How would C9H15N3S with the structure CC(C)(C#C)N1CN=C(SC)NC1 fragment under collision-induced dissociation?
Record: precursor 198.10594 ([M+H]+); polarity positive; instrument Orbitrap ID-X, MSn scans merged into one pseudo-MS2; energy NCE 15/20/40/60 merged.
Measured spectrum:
45.98716:3[CH2S+] 46.99497:4[CH3S+] 61.01049:51 67.05402:3[C5H7+] 74.00568:25[C2H4NS+] 96.08061:7[C6H10N+] 103.03224:100[C3H7N2S+] 198.10638:8[C9H16N3S+]
